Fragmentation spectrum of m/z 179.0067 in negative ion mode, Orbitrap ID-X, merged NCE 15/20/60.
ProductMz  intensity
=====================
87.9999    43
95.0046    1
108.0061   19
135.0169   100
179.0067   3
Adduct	[M-H]-
Neutral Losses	CO2 (carbon dioxide) to 135.0169
Formula	C5H3F3N2O2
Smiles	OC(=O)c1[nH]ncc1C(F)(F)F
